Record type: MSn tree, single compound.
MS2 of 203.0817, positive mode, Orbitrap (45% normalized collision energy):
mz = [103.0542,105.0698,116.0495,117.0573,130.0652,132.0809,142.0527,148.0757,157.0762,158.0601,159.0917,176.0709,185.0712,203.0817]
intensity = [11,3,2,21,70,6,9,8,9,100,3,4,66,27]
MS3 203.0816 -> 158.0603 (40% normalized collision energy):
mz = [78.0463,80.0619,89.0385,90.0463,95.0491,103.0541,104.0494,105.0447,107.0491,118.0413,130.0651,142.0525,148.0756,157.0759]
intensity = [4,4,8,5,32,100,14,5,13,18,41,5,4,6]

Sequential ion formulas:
C11H11N2O2+ -(CH3NO)-> C10H8NO+
- Note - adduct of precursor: [M+H]+
- What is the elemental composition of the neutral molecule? C11H10N2O2
- Report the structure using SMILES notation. Cc1ccc(-n2ccnc2)c(C(=O)O)c1
